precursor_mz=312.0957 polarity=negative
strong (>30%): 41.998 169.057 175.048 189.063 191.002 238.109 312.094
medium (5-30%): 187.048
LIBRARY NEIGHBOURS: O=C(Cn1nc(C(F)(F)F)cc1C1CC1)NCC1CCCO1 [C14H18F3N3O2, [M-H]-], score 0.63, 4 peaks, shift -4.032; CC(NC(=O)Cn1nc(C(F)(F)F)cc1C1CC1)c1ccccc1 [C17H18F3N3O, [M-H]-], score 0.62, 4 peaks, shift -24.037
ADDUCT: [M-H]-
CANDIDATE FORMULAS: C12H25ClNO2PS (-0.8 ppm), C14H14F3N3O2 (-2.7 ppm), C16H18ClF2NO (-4.9 ppm); 23 CHNOPSFCl formulas within 5 ppm
FORMULA: C14H14F3N3O2
PRECURSOR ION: C14H13F3N3O2-
DIAGNOSTIC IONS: 41.998 = cyanate
SMILES: o1cccc1CNC(=O)Cn1nc(C(F)(F)F)cc1C1CC1
INSTRUMENT: Orbitrap ID-X
COLLISION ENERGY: NCE 30
